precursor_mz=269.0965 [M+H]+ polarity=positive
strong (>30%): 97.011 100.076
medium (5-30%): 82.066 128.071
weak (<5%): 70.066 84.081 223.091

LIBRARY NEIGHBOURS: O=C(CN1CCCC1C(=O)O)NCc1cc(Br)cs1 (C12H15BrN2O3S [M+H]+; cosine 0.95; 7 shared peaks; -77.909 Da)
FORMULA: C12H16N2O3S
SMILES: O=C(CN1CCCC1C(=O)O)NCc1cccs1
INSTRUMENT: Bruker timsTOF Pro 2
COLLISION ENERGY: 40 eV
